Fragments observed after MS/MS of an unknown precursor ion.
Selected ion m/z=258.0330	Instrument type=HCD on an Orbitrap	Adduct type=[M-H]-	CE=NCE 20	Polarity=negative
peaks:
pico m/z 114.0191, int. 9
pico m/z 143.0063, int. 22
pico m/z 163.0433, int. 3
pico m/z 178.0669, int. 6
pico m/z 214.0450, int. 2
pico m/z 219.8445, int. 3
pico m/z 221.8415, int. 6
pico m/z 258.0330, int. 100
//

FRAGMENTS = 178.0669 C10H9FNO-; 143.0063 C7H5ClF-; 114.0191 C4H4NO3-
FORMULA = C11H11ClFNO3
RDBE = 6
GROUPS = carboxylic acid, amide, benzene ring, aryl fluoride, aryl chloride
SMILES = Cc1cc(C(=O)NC(C)C(=O)O)c(Cl)cc1F
